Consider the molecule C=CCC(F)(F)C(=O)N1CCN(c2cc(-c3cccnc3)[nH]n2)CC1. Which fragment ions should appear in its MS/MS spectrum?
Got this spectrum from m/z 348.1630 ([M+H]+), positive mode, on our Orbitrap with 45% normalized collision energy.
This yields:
70.0649:161[C4H8N+] 84.0806:147 147.0916:267 173.0823:187[C9H9N4+] 175.1231:674 176.1308:358 187.0978:999[C10H11N4+] 214.1090:167[C11H12N5+] 227.1170:309 348.1623:225[C17H20F2N5O+]
